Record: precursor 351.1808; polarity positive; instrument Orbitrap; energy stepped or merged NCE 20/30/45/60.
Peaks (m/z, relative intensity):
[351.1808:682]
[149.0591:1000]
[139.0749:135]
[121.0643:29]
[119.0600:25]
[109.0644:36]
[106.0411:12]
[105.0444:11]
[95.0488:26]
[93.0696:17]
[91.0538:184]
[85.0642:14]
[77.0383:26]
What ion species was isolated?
[M+H]+
Q: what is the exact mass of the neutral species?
350.1743
Identify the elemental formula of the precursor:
C20H23N4O2+
Which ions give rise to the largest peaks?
149.0591 C9H9O2+, 109.0644 C7H9O+, 91.0538 C7H7+
Label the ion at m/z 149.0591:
C9H9O2+
Neutral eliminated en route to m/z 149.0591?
C11H14N4
Characteristic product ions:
77.0383 = phenyl
So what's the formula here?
C20H22N4O2
Rings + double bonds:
12
Which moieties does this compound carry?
amide; methoxy; benzene ring; pyridine; pyrrolidine; imidazole
Which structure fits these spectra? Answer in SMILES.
N1(C(=O)c2ccc(C)c(OC)c2)CCC(c2nc3cccnc3n2C)C1
Record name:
1-(3-METHOXY-4-METHYLBENZOYL)-3-{3-METHYL-3H-IMIDAZO[4,5-B]PYRIDIN-2-YL}PYRROLIDINE
